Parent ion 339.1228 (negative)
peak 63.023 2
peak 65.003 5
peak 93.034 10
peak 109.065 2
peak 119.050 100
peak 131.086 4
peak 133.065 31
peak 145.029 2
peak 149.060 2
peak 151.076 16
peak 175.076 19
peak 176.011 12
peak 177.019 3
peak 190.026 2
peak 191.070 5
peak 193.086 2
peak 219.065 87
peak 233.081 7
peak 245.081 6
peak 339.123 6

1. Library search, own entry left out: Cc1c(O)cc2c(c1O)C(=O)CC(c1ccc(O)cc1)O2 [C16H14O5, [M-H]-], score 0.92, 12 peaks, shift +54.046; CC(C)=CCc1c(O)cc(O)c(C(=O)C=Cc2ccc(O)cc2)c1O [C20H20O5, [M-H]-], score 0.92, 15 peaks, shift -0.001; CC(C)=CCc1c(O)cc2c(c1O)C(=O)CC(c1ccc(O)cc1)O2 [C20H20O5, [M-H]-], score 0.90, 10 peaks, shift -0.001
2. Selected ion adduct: [M-H]-
3. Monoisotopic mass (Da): 340.1311
4. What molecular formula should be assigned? C20H20O5
5. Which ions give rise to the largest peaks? 219.065 C12H11O4-, 175.076 C11H11O2-, 151.076 C9H11O2-, 133.065 C9H9O-, 119.050 C8H7O-
6. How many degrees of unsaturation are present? 11
7. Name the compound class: Phenylpropanoids and polyketides > Flavonoids
8. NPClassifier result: Shikimates and Phenylpropanoids > Flavonoids > Flavanones
9. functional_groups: ketone; phenol; benzene ring; prenyl
10. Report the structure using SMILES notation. CC(C)=CCc1c(O)cc(O)c2c1OC(c1ccc(O)cc1)CC2=O
11. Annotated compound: 8-Prenylnaringenin
12. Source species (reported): Humulus lupulus, Sophora tomentosa, Sophora flavescens, among others
13. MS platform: Orbitrap ID-X
14. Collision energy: NCE 45%
